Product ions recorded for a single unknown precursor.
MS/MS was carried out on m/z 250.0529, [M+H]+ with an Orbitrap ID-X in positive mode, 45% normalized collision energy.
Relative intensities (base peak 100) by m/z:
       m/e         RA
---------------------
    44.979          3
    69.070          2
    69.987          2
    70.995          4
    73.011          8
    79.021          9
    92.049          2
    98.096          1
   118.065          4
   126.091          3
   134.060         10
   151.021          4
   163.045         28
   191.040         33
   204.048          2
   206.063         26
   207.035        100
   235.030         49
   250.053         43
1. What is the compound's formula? C12H11NO3S
2. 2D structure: COc1ccc(-c2nc(C)c(C(=O)O)s2)cc1
